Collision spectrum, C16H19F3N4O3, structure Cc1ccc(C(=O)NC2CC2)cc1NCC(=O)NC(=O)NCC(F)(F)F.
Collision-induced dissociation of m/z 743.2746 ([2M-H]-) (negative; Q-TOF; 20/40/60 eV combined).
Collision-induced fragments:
**Dominant, above 30% of base peak** 246.1246 [C13H16N3O2-]
**Intermediate, 5-30%** 228.1137 [C13H14N3O-], 229.0995
Collision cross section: 258.3
